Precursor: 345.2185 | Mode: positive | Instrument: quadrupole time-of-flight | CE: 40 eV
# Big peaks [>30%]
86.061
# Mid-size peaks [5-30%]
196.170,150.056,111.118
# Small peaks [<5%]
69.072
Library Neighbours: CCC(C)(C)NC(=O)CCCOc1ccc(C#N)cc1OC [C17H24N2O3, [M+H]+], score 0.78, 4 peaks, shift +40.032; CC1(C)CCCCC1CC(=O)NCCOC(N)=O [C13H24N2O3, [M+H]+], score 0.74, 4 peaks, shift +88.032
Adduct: [M+H]+
Candidate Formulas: C10H29FN8O2S (-1.7 ppm), C20H28N2O3 (+3.6 ppm), C25H28O (-8.1 ppm), C20H31ClF2 (+8.7 ppm), C17H30ClFN4 (-8.9 ppm); 26 CHNOPSFCl formulas within 10 ppm
Formula: C20H28N2O3
Fragments: 196.170 C12H22NO+, 111.118 C8H15+, 86.061 C4H8NO+
Name: 4-(4-cyano-2-methoxyphenoxy)-N-(2,3-dimethylcyclohexyl)butanamide
Smiles: COc1cc(C#N)ccc1OCCCC(=O)NC1CCCC(C)C1C
